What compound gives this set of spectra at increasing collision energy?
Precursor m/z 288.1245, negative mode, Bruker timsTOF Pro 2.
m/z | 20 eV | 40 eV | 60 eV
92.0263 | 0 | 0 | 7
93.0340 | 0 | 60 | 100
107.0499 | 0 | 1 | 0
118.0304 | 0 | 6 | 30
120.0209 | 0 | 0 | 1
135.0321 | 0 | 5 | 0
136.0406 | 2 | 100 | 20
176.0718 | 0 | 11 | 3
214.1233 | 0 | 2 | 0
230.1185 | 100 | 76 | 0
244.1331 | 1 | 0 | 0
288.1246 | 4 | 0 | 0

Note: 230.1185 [C14H16NO2-] is the top peak at low CE, replaced by 93.0340 [C6H5O-] once the energy is high.
1. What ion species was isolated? [M-H]-
2. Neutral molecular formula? C16H19NO4
3. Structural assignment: c1(C(=O)NC2(C)CC=CCC2)ccc(OCC(=O)O)cc1
